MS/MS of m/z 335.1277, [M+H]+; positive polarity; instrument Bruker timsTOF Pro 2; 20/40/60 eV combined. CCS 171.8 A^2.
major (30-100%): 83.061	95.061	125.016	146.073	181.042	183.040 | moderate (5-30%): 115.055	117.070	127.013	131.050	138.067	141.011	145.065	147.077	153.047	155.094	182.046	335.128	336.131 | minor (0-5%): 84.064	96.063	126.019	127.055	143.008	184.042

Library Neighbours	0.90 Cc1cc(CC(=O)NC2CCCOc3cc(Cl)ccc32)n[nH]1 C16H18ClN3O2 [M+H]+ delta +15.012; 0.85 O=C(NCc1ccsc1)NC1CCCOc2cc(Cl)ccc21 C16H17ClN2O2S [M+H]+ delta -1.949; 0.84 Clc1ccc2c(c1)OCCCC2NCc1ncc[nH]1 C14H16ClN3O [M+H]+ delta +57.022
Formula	C16H19ClN4O2
Diagnostic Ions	125.016 = chlorobenzyl
Groups	urea, benzene ring, pyrazole, aryl chloride
Smiles	Cn1cc(CNC(=O)NC2CCCOc3cc(Cl)ccc32)cn1
